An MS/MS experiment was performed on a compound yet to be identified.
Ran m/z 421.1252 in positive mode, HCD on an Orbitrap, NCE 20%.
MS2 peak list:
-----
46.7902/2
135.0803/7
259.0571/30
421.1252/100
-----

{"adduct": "[M+H]+", "formula": "C20H24N2O4S2", "smiles": "C1(NS(=O)(=O)c2cccs2)CC2CC1CN2C(=O)Cc1ccc(OCC)cc1"}
